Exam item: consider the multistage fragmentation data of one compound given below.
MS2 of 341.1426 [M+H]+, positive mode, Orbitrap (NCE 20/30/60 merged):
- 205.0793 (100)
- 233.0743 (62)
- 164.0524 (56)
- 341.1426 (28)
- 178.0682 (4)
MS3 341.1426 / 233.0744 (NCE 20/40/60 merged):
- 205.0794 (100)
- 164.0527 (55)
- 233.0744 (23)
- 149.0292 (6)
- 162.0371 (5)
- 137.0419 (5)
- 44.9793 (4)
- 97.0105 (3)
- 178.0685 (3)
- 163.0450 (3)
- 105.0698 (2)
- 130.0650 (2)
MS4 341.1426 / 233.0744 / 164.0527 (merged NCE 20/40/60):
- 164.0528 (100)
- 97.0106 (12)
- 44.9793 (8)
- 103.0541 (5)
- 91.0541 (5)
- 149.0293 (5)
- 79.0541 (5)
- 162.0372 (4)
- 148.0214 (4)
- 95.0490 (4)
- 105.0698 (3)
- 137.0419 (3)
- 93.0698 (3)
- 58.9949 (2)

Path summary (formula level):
C18H21N4OS+, minus C6H8N2 gives C12H13N2OS+, minus C3H3NO gives C9H10NS+
Formula	C18H20N4OS
Smiles	Cc1ccc(C)c2sc(N(C)CC(=O)NCc3cccnc3)nc12
